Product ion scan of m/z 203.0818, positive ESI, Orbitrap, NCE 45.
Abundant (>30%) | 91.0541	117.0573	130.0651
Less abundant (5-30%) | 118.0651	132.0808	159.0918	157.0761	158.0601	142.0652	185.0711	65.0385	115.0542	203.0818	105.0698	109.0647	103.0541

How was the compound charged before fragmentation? [M+H]+. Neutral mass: 202.0742. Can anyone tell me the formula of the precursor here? C11H11N2O2+. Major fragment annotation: 185.0711 C11H9N2O+; 159.0918 C10H11N2+; 157.0761 C10H9N2+; 142.0652 C10H8N+; 91.0541 C7H7+. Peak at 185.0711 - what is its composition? C11H9N2O+. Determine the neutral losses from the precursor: H2O (water) to 185.0711, CO2 (carbon dioxide) to 159.0918, CH2O2 (formic acid (or H2O + CO)) to 157.0761. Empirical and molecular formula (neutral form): C11H10N2O2. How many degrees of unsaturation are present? 8. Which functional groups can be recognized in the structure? carboxylic acid; benzene ring; pyrazole. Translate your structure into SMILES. Cc1ccccc1-n1cc(C(=O)O)cn1. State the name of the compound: 1-(O-tolyl)-1H-pyrazole-4-carboxylic acid.
